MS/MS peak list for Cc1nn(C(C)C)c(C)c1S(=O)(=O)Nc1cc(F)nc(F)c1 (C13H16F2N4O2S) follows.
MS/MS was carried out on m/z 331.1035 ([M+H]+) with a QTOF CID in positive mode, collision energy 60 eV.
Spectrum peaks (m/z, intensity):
INTENSE [> 30 %]: m/z 96.0692 [C5H8N2+] 95.0611
MODERATE [5–30 %]: m/z 81.0455 131.0427 [C5H5F2N2+] 159.0230
FAINT [≤ 5 %]: m/z 111.0363
Ion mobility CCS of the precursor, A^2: 172.5
